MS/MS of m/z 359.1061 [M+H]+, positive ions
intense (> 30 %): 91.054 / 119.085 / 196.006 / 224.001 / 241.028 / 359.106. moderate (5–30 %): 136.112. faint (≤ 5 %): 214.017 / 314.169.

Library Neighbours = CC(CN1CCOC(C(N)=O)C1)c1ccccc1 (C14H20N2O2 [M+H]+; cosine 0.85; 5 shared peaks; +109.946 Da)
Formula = C18H18N2O4S
Fragments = 196.006 C8H6NO3S+; 119.085 C9H11+; 91.054 C7H7+
Groups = amide; lactam; sulfonamide; benzene ring
Name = 2-(1,1-dioxido-3-oxo-1,2-benzisothiazol-2(3H)-yl)-N-(1-methyl-2-phenylethyl)acetamide
Smiles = O=C1c2ccccc2S(=O)(=O)N1CC(=O)NC(C)Cc1ccccc1
Instrument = Orbitrap ID-X
Collision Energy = NCE 20
